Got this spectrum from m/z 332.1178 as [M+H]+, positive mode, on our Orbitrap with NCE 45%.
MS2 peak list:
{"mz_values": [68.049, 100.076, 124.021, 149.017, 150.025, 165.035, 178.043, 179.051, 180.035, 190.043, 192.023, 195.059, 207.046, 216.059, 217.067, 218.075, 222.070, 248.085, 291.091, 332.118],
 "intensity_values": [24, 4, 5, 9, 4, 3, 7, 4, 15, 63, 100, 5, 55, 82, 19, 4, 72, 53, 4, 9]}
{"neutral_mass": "331.1103", "precursor_ion": "C15H18N5O2S+", "fragments": "248.085 C12H14N3OS+, 222.070 C10H12N3OS+, 216.059 C11H10N3S+, 207.046 C9H9N3OS+, 190.043 C9H8N3S+", "formula": "C15H17N5O2S", "groups": "methoxy, aniline nitrogen, pyrrolidine, thiophene, pyrimidine", "smiles": "o1c(C)nnc1C1CC(OC)CN1c1ncnc2sc(C)cc12"}
